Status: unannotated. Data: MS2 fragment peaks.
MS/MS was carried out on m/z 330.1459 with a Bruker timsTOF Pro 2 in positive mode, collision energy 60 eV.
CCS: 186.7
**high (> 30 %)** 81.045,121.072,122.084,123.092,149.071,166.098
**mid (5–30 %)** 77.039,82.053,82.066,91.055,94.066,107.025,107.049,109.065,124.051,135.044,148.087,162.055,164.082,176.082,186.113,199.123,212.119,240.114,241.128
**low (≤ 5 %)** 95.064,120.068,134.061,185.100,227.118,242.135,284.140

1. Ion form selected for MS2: [M+H]+
2. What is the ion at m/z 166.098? C8H12N3O+
3. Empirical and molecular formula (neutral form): C17H19N3O4
4. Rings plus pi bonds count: 10
5. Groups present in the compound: carboxylic acid; amide; methoxy; benzene ring; imidazole
6. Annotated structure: COc1cccc(C(NC(=O)c2cnc3n2CCCC3)C(=O)O)c1
